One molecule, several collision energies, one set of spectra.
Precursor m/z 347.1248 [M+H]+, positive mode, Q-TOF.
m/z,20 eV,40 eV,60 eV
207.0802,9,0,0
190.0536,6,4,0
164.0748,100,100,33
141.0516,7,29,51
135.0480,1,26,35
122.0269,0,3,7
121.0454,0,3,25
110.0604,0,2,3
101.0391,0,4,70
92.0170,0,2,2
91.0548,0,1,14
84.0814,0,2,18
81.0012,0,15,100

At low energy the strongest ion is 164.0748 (C6H14NO2S+), but at high energy 81.0012 (CH5O2S+) outgrows it.
{"formula": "C15H20F2N2O3S", "smiles": "CC1CN(C(=O)NC(C)c2cccc(F)c2F)CCS(=O)(=O)C1", "name": "N-[1-(2,3-difluorophenyl)ethyl]-6-methyl-1,1-dioxo-1lambda6,4-thiazepane-4-carboxamide"}
